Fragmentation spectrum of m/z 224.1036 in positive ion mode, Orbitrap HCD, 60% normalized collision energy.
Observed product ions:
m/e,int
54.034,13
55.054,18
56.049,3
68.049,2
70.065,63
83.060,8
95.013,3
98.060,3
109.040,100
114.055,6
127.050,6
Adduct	[M+H]+
Precursor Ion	C10H14N3O3+
Formula	C10H13N3O3
Rdbe	6
Smiles	Cn1nccc1C(=O)N1CCCC1C(=O)O
